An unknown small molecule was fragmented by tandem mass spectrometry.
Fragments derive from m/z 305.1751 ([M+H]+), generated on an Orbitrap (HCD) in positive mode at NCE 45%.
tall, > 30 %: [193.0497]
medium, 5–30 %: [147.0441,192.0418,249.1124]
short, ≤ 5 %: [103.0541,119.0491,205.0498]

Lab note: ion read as [M+H]+, so M = 305.1751 - 1.0073 = 304.1678 Da.
Within 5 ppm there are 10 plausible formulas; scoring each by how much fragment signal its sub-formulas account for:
C18H24O4 +1.2 ppm, 100%
C16H26F2OS +1.9 ppm, 87%
C8H22F2N6O4 +2.5 ppm, 82%
Since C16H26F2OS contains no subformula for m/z 147.0441, and C18H24O4 yields C9H7O2+, the latter is preferred.
C18H24O4 explains the most fragment signal, so it is taken as the formula (+1.2 ppm, 7 rings plus double bonds).
Reading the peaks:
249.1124 C14H17O4+, loss of butene (C4H8)
193.0497 C10H9O4+, loss of C8H16
192.0418 C10H8O4+, loss of C8H17
147.0441 C9H7O2+, loss of C9H18O2
Product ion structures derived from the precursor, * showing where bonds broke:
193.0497 *Oc1ccc2c(C)cc(=O)oc2c1O*
192.0418 *Oc1ccc2c(C)cc(=O)oc2c1O*
Compound: c12oc(=O)cc(C)c1ccc(OCCCC)c2OCCCC; Formula: C18H24O4
